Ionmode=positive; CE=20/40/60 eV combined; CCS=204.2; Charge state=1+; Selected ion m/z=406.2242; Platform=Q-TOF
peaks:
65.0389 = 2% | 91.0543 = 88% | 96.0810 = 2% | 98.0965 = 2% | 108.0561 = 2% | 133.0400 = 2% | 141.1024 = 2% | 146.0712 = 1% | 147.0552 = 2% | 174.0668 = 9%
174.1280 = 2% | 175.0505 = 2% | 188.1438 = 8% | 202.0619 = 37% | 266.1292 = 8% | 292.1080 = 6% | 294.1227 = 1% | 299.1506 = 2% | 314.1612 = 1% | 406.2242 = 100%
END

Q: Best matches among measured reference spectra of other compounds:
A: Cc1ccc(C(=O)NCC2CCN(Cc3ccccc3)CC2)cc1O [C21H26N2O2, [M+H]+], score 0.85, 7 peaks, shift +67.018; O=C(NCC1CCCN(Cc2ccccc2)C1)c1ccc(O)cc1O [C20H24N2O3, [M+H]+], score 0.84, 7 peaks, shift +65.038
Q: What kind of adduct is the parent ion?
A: [M+H]+
Q: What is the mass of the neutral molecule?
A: 405.2165
Q: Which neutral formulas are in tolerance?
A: C23H27N5O2 (+1.1 ppm), C18H30F3N5S (-1.2 ppm), C21H32N3O3P (-3.0 ppm), C18H33FN3O4P (-5.8 ppm), C23H32FNO2S (+7.8 ppm); 65 CHNOPSFCl formulas within 10 ppm
Q: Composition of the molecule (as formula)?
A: C23H27N5O2
Q: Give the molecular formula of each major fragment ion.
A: 266.1292 C16H16N3O+, 202.0619 C10H8N3O2+, 188.1438 C13H18N+, 174.0668 C9H8N3O+, 91.0543 C7H7+
Q: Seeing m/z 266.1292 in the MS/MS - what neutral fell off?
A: C7H12N2O
Q: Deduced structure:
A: Cn1cc(-n2cc(C(=O)NCC3CCCCN3Cc3ccccc3)ccc2=O)cn1
